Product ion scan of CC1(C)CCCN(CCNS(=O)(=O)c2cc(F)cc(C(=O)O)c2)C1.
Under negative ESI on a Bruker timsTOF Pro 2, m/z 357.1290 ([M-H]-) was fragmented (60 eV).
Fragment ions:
major (over 30%) at m/z 63.962 / 64.970 / 110.018 / 201.107 / 219.118.
moderate (5 to 30%) at m/z 88.991 / 157.984 / 158.992 / 218.115 / 218.121 / 219.105.
minor (up to 5%) at m/z 77.964 / 183.004.
Collision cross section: 190.5
